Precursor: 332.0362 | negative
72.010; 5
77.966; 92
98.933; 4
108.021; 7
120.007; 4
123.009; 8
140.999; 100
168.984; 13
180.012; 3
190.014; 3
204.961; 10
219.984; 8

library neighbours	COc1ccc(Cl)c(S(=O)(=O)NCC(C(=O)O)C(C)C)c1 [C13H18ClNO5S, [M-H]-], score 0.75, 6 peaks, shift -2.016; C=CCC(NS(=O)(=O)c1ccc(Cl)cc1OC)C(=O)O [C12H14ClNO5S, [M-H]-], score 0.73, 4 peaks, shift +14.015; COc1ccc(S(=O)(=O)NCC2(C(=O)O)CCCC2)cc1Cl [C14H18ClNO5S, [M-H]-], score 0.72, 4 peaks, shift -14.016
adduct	[M-H]-
neutral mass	333.0438
formula	C13H16ClNO5S
fragments	219.984 C7H7ClNO3S-, 77.966 NO2S-, 72.010 C2H2NO2-
name	2-(2-chloro-4-methoxybenzenesulfonamido)-4-methylpent-4-enoic acid
smiles	C=C(C)CC(NS(=O)(=O)c1ccc(OC)cc1Cl)C(=O)O
instrument	Bruker timsTOF Pro 2
collision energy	60 eV
ccs	172.5
